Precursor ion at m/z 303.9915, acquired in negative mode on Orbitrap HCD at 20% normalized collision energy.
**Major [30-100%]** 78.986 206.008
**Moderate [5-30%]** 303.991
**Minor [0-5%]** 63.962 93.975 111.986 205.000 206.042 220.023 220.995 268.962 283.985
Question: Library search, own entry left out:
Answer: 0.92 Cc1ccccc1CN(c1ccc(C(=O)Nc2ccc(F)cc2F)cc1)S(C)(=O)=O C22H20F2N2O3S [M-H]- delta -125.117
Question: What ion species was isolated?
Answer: [M-H]-
Question: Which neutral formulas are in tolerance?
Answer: C11H9F2NO3S2 (-1.4 ppm), C7H6F3NO9 (-2.3 ppm), C12H5FN3O4P (-4.6 ppm); 27 CHNOPSFCl formulas within 5 ppm
Question: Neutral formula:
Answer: C11H9F2NO3S2
Question: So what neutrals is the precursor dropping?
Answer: FH (hydrogen fluoride) to 283.985
Question: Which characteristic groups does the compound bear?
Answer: sulfonamide; benzene ring; thiophene; aryl fluoride
Question: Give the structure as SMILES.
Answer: CS(=O)(=O)Nc1sccc1Oc1ccc(F)cc1F
